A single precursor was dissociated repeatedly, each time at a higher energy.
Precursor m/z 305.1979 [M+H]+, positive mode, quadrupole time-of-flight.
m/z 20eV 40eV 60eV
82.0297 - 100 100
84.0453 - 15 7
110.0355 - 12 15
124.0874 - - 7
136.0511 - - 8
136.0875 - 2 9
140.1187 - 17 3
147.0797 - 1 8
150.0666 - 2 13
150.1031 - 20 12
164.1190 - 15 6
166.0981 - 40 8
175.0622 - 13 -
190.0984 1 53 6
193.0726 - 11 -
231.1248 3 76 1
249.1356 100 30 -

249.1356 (C12H17N4O2+) rules the low-energy spectrum, and 82.0297 (C4H4NO+) rules the high-energy one.
Fragment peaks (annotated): 249.1356 C12H17N4O2+, 231.1248 C12H15N4O+, 193.0726 C8H9N4O2+, 175.0622 C8H7N4O+, 166.0981 C8H12N3O+, 150.1031 C8H12N3+, 140.1187 C7H14N3+, 84.0453 C4H6NO+
Candidate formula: C16H24N4O2
Structure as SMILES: Cc1cc(C(=O)Nc2cc(C(C)(C)C)nn2C(C)(C)C)on1
